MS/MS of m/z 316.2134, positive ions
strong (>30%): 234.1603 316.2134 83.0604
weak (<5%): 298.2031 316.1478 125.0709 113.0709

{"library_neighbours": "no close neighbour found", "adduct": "[M+H]+", "candidate_formulas": "C9H27ClFN9 (-0.2 ppm), C17H25N5O (+0.7 ppm), C17H33NS2 (+2.2 ppm), C15H30N3O2P (-4.6 ppm); 7 CHNOPSFCl formulas within 5 ppm", "formula": "C17H25N5O", "fragments": "298.2031 C17H24N5+, 234.1603 C13H20N3O+, 83.0604 C4H7N2+", "neutral_losses": "H2O (water) to 298.2031", "smiles": "c1(N2CCC(O)(c3nccn3C)CC2)cc(CC(C)C)ncn1", "instrument": "Orbitrap ID-X", "collision_energy": "NCE 20"}
